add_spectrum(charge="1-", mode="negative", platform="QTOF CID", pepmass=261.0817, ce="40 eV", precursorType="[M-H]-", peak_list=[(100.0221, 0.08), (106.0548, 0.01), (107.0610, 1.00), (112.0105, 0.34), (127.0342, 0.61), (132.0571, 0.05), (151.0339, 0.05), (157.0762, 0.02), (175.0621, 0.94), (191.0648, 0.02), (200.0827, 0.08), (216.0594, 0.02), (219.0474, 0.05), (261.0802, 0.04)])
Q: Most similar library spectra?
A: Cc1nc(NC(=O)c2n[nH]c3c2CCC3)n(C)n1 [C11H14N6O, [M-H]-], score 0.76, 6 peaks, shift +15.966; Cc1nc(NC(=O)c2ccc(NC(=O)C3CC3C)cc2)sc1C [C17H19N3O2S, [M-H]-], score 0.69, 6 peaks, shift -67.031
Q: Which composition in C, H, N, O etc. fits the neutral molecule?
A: C12H14N4OS
Q: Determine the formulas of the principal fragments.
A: 219.0474 C10H9N3OS-; 132.0571 C7H6N3-; 127.0342 C5H7N2S-; 112.0105 C4H4N2S-; 107.0610 C6H7N2-; 100.0221 C4H6NS-
Q: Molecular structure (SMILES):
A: c1c(C(=O)Nc2nc(C)c(C)s2)n[nH]c1C1CC1
